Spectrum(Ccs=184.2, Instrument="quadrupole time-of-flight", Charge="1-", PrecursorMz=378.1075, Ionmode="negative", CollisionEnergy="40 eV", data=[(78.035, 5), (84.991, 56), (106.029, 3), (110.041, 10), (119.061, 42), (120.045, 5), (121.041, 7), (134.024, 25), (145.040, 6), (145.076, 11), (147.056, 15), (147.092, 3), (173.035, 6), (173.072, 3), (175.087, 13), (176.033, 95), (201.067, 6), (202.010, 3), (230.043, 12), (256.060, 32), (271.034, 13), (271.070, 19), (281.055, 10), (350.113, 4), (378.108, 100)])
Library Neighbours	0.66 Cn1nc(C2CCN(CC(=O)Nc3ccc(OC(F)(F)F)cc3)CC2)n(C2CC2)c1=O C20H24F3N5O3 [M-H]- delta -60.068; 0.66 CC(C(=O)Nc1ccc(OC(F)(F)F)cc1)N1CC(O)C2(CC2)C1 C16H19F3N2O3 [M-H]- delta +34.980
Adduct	[M-H]-
Neutral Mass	379.1144
Candidate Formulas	C18H16F3N3O3 (+1.1 ppm), C24H17N3S (+1.2 ppm), C14H15F2N9S (+2.3 ppm), C12H21N5O7S (-3.7 ppm), C13H14F5N7O (-8.5 ppm); 125 CHNOPSFCl formulas within 10 ppm
Formula	C18H16F3N3O3
Fragments	176.033 C7H5F3NO-; 119.061 C7H7N2-; 84.991 CF3O-
Smiles	O=C(Nc1ccc(OC(F)(F)F)cc1)C1CCCN1C(=O)c1ccccn1
Name	(2S)-1-(pyridine-2-carbonyl)-N-[4-(trifluoromethoxy)phenyl]pyrrolidine-2-carboxamide
